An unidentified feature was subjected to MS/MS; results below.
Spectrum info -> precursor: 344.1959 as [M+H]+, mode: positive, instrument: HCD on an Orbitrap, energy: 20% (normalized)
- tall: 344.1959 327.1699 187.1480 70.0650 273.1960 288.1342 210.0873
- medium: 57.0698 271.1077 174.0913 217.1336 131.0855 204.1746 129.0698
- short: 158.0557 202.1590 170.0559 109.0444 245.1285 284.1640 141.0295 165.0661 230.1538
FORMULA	C19H25N3O3
SMILES	CC(C)(C)c1ccc(C2CCCN2C(=O)CC2NC(=O)NC2=O)cc1
